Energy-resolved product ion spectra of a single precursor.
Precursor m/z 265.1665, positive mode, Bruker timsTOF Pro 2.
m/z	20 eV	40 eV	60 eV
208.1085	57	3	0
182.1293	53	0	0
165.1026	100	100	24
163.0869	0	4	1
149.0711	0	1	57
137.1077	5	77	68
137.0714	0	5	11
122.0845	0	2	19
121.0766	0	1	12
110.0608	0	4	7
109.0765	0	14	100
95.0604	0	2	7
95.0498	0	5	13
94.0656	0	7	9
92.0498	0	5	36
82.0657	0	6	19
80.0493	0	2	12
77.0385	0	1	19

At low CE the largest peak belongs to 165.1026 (C9H13N2O+); by high CE, 109.0765 (C6H9N2+) is largest.
{"adduct": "[M+H]+", "fragments": "208.1085 C10H14N3O2+, 182.1293 C9H16N3O+, 165.1026 C9H13N2O+, 149.0711 C8H9N2O+, 137.1077 C8H13N2+, 137.0714 C7H9N2O+, 122.0845 C7H10N2+, 121.0766 C7H9N2+", "formula": "C13H20N4O2", "smiles": "C=CCNC(=O)NCc1c(CC)c(CC)n[nH]c1=O"}
